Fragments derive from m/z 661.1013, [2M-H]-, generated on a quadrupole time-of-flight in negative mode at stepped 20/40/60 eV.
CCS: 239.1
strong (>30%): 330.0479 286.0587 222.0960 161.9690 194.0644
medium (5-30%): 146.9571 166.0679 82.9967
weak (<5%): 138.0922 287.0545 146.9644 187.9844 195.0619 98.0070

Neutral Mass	331.0548
Formula	C13H17NO5S2
Precursor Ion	C26H33N2O10S4-
Rdbe	6
Smiles	O=C(O)c1cc(S(=O)(=O)N2CCC(C3(O)CC3)CC2)cs1
